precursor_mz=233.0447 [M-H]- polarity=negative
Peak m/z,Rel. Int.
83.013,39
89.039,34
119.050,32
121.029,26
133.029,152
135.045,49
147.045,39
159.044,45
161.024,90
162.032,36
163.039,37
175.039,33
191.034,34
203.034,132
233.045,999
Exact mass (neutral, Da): 234.0528
Formula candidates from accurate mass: C6H11N4O4P (+0.8 ppm), C7H10F4O4 (+1.9 ppm), C13H11FOS (+2.2 ppm), C12H10O5 (-3.6 ppm); 8 CHNOPSFCl formulas within 5 ppm
Formula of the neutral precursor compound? C12H10O5
Precursor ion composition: C12H9O5-
Based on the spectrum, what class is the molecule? Coumarins and derivatives / Hydroxycoumarins
Structure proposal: CC(=O)c1cc2c(CO)cc(O)cc2oc1=O
What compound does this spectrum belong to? Armillarisin A
Which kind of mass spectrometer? Orbitrap ID-X
Which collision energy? NCE 20/45/60 merged
